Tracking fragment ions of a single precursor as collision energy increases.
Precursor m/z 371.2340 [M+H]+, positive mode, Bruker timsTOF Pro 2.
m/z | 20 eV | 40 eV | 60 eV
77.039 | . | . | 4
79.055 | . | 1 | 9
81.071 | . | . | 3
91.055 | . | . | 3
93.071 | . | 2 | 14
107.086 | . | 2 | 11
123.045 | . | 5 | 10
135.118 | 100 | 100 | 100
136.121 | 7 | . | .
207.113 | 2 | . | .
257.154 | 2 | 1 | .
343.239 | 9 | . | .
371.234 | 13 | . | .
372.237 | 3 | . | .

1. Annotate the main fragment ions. 135.118 C10H15+, 107.086 C8H11+, 93.071 C7H9+
2. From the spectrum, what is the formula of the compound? C22H30N2O3
3. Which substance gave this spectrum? 1-(adamantane-1-carbonyl)-4-(2-ethylfuran-3-carbonyl)piperazine
4. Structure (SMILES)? c1coc(CC)c1C(=O)N1CCN(C(=O)C23CC4CC(CC(C4)C2)C3)CC1
